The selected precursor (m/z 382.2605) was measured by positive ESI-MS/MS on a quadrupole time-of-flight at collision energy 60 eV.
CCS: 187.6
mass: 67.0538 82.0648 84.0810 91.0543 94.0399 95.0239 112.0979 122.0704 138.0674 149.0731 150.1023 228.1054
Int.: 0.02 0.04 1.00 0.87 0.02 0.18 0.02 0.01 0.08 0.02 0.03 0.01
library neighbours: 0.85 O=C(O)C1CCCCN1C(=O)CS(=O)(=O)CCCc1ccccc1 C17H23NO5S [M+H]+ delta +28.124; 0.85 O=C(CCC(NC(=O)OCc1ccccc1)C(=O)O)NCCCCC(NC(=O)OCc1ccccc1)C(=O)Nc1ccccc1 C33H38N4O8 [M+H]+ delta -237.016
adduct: [M+H]+
candidate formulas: C22H31N5O (+1.0 ppm), C22H39NS2 (+2.2 ppm), C21H35NO5 (+4.5 ppm); 23 CHNOPSFCl formulas within 10 ppm
formula: C22H31N5O
smiles: CC1CCN(C(=O)c2ccn(C3CCCNC3)n2)CCN1Cc1ccccc1
